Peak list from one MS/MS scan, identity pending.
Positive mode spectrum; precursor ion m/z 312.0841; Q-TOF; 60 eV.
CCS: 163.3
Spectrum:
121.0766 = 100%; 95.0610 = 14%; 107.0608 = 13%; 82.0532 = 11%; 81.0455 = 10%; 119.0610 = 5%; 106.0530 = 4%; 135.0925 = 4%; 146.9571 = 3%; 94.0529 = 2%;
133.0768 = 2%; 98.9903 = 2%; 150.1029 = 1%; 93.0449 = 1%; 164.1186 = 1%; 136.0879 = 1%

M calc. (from [M+H]+): 312.0841 - 1.0073 = 311.0768 Da
Taking C13H17N3O2S2 from the 59 candidates at 10 ppm (+1.9 ppm error, RDBE 7).
The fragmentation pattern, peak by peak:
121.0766 C7H9N2+, loss of C6H9NO2S2
107.0608 C6H7N2+, loss of C7H11NO2S2
95.0610 C5H7N2+, loss of C8H11NO2S2
82.0532 C4H6N2+, loss of C9H12NO2S2
81.0455 C4H5N2+, loss of C9H13NO2S2
ID: N(C)(CC1CCc2nccn2C1)S(=O)(=O)c1cccs1  FORMULA: C13H17N3O2S2
